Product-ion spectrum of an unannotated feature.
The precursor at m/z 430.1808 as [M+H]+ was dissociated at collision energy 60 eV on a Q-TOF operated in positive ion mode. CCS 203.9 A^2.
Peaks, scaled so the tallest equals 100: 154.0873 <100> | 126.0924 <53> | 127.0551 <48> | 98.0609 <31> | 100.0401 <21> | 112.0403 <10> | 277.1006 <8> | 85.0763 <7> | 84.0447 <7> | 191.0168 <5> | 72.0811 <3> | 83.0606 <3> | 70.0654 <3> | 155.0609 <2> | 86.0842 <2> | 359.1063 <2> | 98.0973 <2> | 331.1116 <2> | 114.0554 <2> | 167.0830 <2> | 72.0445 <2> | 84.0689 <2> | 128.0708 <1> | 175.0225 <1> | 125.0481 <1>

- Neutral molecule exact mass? 429.1722
- What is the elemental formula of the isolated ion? C22H28N3O4S+
- Major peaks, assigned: 154.0873 C8H12NO2+; 127.0551 C10H7+; 126.0924 C7H12NO+; 100.0401 C4H6NO2+; 98.0609 C5H8NO+
- Identify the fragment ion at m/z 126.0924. C7H12NO+
- Anyone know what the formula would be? C22H27N3O4S
- Substructure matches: amide, sulfonamide, benzene ring, piperazine, pyrrolidine
- What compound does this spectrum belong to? 1-[4-(naphthalene-2-sulfonyl)piperazin-1-yl]-4-(pyrrolidin-1-yl)butane-1,4-dione
- Which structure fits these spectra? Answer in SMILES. O=C(CCC(=O)N1CCN(S(=O)(=O)c2ccc3ccccc3c2)CC1)N1CCCC1
